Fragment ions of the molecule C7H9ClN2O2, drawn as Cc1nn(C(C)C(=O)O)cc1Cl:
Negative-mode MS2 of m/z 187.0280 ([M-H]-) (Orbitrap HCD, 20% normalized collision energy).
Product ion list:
187.028;1.00(C7H8ClN2O2-) 115.007;0.34(C4H4ClN2-) 143.038;0.29(C6H8ClN2-) 93.034;0.17 102.011;0.04
